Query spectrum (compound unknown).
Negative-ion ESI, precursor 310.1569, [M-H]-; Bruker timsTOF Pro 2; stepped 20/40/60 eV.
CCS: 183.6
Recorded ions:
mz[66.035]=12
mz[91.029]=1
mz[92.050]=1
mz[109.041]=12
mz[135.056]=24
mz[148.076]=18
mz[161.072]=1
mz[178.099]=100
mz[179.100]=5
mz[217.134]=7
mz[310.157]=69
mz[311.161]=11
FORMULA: C18H21N3O2
SMILES: c1(CCC(=O)N2CCN(C(=O)c3ccc[nH]3)CC2)ccccc1
